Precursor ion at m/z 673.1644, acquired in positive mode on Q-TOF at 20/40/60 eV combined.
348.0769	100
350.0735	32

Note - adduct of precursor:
[2M+Na]+
Q: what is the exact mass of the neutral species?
325.0870
Anyone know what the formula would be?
C19H16ClNO2
PRECURSOR_FORMULA:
C38H32Cl2N2NaO4+
